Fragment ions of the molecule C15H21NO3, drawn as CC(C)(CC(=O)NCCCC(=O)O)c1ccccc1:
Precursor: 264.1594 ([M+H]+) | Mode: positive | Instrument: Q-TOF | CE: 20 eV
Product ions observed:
86.060, int 56 "C4H8NO+"
87.044, int 10 "C4H7O2+"
91.054, int 5
104.071, int 50 "C4H10NO2+"
119.086, int 100 "C9H11+"
161.097, int 5 "C11H13O+"
264.160, int 13 "C15H22NO3+"
